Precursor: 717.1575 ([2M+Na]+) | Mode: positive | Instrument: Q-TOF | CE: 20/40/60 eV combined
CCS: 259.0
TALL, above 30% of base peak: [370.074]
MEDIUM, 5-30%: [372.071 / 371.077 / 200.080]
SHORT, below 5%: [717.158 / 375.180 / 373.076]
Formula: C17H15ClFN3O2
Smiles: N#CCCCOc1cccnc1NC(=O)Cc1c(F)cccc1Cl
